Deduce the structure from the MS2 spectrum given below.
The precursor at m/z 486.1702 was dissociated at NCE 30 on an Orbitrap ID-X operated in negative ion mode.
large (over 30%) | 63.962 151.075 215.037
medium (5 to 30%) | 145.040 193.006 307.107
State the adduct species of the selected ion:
[M-H]-
Calc. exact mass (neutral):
487.1777
State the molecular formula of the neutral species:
C24H29N3O6S
Calc. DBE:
12
Connectivity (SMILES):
COc1cc(CS(=O)(=O)c2nc3ccccc3n2CC(=O)N2CC(C)OC(C)C2)cc(OC)c1
